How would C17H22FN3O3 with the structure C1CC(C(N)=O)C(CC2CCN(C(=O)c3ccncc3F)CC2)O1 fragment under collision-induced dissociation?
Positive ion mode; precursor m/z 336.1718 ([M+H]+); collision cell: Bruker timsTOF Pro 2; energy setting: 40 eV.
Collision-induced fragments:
69.034 <0.107>[C4H5O+]  79.055 <0.056>[C6H7+]  82.065 <0.074>[C5H8N+]  91.055 <0.107>[C7H7+]  93.071 <0.148>  96.025 <0.075>[C5H3FN+]  98.040 <0.435>[C5H5FN+]  105.070 <0.113>[C8H9+]  107.086 <0.093>[C8H11+]  121.102 <0.052>[C9H13+]  124.020 <1.000>[C6H3FNO+]  133.102 <0.082>[C10H13+]  141.046 <0.041>[C6H6FN2O+]  153.046 <0.091>[C7H6FN2O+]  161.096 <0.041>[C11H13O+]  205.078 <0.150>[C11H10FN2O+]  231.095 <0.041>[C13H12FN2O+]  251.120 <0.178>[C13H16FN2O2+]  261.141 <0.039>[C15H18FN2O+]  319.146 <0.119>[C17H20FN2O3+]
